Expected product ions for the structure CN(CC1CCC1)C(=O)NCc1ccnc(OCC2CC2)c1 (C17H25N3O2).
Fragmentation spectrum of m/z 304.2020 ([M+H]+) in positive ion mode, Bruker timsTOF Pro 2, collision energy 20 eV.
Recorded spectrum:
above 30% of base peak: 250.156 / 304.202 | 5-30%: 100.112 / 151.051 / 205.098 | below 5%: 182.093
Ion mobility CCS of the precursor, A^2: 178.7
